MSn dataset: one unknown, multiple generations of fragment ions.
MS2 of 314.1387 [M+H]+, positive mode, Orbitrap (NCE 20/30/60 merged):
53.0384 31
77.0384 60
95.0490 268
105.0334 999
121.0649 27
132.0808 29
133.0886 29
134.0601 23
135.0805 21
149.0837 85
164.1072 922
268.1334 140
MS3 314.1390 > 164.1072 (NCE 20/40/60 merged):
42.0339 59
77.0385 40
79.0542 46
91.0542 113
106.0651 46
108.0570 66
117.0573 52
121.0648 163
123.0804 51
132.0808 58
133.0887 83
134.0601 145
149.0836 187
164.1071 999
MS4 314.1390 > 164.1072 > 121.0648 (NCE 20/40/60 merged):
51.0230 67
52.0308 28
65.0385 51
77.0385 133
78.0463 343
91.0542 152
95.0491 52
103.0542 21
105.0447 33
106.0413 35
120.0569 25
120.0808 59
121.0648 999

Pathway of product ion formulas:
C18H20NO4+ -(C8H6O3)-> C10H14NO+ -(C2H5N)-> C8H9O+
FORMULA	C18H19NO4
CLASS	Organic acids and derivatives > Carboxylic acids and derivatives > Amino acids, peptides, and analogues
SMILES	COc1ccccc1CC(C(=O)O)N(C)C(=O)c1ccccc1
